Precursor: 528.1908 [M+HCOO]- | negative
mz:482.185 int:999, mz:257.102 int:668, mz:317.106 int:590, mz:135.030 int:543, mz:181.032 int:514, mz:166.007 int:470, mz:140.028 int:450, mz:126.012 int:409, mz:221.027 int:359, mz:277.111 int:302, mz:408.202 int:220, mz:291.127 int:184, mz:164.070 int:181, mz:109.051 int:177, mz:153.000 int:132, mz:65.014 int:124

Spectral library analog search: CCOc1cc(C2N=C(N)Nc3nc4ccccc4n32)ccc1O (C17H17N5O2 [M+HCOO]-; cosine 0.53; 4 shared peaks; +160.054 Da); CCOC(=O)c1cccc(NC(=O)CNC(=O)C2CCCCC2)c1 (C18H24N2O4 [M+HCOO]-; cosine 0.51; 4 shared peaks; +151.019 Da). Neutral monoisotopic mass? 483.1940. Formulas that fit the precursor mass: C22H28F3N5O2S (+2.1 ppm), C19H27ClF5N7 (-2.2 ppm), C15H36F2N5O4PS2 (+2.4 ppm), C24H29N5O4S (-3.0 ppm), C32H25N3O2 (-4.3 ppm); 124 CHNOPSFCl formulas within 5 ppm. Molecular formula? C24H29N5O4S. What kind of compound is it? Benzene and substituted derivatives / Benzoic acids and derivatives. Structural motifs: ester, amide, thioether, benzene ring, piperidine, pyrimidine. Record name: ETHYL 4-[2-({6-[4-(CYCLOPROPYLCARBAMOYL)PIPERIDIN-1-YL]PYRIMIDIN-4-YL}SULFANYL)ACETAMIDO]BENZOATE. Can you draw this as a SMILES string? CCOC(=O)c1ccc(NC(=O)CSc2cc(N3CCC(C(=O)NC4CC4)CC3)ncn2)cc1. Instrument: Orbitrap ID-X, MSn scans merged into one pseudo-MS2. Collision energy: merged NCE 15/20/40/60.
